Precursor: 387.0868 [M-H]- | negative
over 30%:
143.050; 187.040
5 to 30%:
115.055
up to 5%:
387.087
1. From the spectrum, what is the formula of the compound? C23H16O6
2. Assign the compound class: Naphthalenecarboxylic acids and derivatives
3. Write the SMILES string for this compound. c12ccccc1c(Cc1c(O)c(C(=O)O)cc3ccccc13)c(O)c(C(=O)O)c2
4. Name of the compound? Pamoic acid
5. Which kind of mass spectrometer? Orbitrap ID-X, MSn scans merged into one pseudo-MS2
6. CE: NCE 15/20/40/60 merged
